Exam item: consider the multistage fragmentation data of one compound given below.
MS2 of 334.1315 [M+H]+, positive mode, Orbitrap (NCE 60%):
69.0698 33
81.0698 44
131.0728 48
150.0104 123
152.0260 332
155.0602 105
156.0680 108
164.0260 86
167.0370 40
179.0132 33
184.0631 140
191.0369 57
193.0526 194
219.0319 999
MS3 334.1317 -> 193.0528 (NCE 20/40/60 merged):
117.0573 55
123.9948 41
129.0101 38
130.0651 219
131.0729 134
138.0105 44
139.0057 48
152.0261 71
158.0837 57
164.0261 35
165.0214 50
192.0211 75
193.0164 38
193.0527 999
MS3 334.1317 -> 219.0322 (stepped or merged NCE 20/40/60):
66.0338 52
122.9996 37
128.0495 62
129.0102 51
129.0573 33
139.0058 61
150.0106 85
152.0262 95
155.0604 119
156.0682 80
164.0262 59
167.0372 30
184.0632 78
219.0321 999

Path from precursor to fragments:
C17H21ClN3O2+ -(C7H11NO2)-> C10H10ClN2+
C17H21ClN3O2+ -(C6H13NO)-> C11H8ClN2O+
FORMULA	C17H20ClN3O2
SMILES	Cc1c(C(=O)NC2(C)CCOCC2)cnn1-c1ccccc1Cl
